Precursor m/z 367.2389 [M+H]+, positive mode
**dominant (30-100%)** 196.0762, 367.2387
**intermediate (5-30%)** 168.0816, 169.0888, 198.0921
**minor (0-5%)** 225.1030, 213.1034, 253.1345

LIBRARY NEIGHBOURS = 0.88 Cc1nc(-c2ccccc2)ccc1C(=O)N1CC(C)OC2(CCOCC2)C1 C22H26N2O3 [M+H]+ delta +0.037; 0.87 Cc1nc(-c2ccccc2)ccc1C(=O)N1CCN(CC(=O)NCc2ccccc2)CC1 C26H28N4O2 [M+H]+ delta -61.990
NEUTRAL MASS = 366.2307
CANDIDATE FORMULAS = C18H33F3N2S (-0.1 ppm), C23H30N2O2 (+2.4 ppm), C13H34N8S2 (-8.6 ppm); 32 CHNOPSFCl formulas within 10 ppm
FORMULA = C23H30N2O2
FRAGMENTS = 196.0762 C13H10NO+, 169.0888 C12H11N+, 168.0816 C12H10N+
GROUPS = amide, benzene ring, pyridine
SMILES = c1cccc(-c2ccc(C(=O)NCC3CCCOC3C(C)(C)C)c(C)n2)c1
INSTRUMENT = Bruker timsTOF Pro 2
COLLISION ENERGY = 40 eV
CCS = 200.9
